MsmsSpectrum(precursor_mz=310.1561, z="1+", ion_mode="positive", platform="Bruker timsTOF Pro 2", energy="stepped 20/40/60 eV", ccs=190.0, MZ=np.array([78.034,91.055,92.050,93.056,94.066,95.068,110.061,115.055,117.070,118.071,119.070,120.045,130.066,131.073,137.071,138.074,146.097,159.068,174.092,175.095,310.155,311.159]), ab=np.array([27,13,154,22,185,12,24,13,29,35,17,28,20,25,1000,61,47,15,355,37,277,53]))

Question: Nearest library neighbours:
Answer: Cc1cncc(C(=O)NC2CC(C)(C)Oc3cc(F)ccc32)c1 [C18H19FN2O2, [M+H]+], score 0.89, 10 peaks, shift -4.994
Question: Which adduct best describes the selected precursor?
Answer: [M+H]+
Question: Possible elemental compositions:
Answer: C15H20FN3O3 (-0.1 ppm), C10H21ClFN7O (+2.6 ppm), C18H19N3O2 (+3.5 ppm), C13H25FNO4P (-5.5 ppm), C11H16FN9O (+8.5 ppm); 26 CHNOPSFCl formulas within 10 ppm
Question: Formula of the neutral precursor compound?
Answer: C18H19N3O2
Question: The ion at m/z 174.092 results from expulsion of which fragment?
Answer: C7H8N2O
Question: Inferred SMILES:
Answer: Cc1ccc(C(=O)NC(C)c2ccc3c(c2)CC(=O)N3C)cn1
